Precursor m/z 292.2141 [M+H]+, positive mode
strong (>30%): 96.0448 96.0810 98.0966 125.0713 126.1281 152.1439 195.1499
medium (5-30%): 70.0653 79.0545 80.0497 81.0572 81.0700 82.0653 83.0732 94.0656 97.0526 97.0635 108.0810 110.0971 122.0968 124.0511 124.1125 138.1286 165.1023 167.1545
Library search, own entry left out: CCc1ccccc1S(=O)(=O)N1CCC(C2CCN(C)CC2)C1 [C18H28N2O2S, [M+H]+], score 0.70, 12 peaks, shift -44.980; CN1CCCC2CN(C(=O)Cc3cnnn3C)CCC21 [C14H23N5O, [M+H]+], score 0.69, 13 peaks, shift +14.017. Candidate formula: C15H25N5O. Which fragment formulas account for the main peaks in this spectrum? 195.1499 C11H19N2O+, 98.0966 C6H12N+, 96.0810 C6H10N+. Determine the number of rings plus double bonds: 6. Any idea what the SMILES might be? CN1CCC(C2CCN(C(=O)Cc3cnnn3C)C2)CC1. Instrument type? Bruker timsTOF Pro 2. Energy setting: 60 eV. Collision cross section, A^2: 161.6.
